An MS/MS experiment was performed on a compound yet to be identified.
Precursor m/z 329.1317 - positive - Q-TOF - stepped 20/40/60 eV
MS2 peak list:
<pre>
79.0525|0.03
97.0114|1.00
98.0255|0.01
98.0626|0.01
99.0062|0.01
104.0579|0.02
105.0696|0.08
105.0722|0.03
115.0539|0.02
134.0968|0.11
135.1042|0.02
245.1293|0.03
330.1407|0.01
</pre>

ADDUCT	[M+H]+
FORMULA	C18H20N2O2S
SMILES	O=C1CCC(C(=O)N(CCc2ccccc2)Cc2cccs2)N1
